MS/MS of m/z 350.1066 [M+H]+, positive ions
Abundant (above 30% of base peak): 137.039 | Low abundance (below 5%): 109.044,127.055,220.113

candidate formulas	C17H17ClFN3O2 (0.0 ppm), C10H17ClFN9S (-2.0 ppm), C11H18F3NO8 (+2.5 ppm), C9H23N3O7S2 (+4.5 ppm); 40 CHNOPSFCl formulas within 5 ppm
formula	C17H17ClFN3O2
fragments	137.039 C8H6FO+; 109.044 C7H6F+
smiles	C1CCC(Oc2ncc(Cl)cn2)CN1C(=O)c1ccc(C)c(F)c1
instrument	Orbitrap ID-X
collision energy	60% (normalized)
